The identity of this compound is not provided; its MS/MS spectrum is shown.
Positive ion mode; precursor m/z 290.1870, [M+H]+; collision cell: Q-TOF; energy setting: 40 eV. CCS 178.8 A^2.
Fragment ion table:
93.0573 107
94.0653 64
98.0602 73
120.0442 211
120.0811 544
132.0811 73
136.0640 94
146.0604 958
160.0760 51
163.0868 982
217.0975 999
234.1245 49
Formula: C16H23N3O2
Smiles: CN1CCC(Nc2ccc(C(=O)NC(C)(C)C)cc2)C1=O
Name: N-tert-butyl-4-[(1-methyl-2-oxopyrrolidin-3-yl)amino]benzamide
